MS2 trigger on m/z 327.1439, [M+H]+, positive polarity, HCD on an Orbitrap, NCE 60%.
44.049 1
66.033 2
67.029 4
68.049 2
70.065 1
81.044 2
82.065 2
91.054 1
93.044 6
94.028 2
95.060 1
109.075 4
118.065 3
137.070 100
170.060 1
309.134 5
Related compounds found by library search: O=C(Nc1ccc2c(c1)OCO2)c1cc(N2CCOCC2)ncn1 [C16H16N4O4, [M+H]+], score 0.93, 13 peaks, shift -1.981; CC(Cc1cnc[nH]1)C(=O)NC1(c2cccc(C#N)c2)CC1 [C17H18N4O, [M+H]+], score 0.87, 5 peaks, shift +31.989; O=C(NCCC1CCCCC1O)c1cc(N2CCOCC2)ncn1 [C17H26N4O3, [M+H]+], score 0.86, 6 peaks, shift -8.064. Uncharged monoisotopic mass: 326.1379. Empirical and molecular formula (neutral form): C17H18N4O3. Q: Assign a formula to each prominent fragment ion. 309.134 C17H17N4O2+. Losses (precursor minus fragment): H2O (water) to 309.134. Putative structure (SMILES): CC(=O)c1ccc(NC(=O)c2cc(N3CCOCC3)ncn2)cc1.
